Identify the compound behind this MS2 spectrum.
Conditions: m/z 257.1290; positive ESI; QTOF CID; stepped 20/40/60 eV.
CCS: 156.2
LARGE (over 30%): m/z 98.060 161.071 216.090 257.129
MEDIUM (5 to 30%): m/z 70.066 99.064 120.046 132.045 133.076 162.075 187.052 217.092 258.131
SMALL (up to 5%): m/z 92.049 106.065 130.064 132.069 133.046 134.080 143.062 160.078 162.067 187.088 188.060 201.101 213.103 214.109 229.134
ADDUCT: [M+H-H2O]+
FORMULA: C15H18N2O3
SMILES: C=CCOc1ccccc1C(=O)NCC1CCC(=O)N1
